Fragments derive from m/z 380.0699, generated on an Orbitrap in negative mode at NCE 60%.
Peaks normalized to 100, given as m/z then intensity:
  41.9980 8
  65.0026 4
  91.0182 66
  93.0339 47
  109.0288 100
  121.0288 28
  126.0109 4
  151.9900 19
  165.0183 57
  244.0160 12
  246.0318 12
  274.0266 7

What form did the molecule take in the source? [M-H]-. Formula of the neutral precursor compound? C21H16ClNO4. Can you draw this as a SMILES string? O=C(Nc1ccc(Cl)cc1C(O)c1ccccc1)c1ccc2c(c1)OCO2.
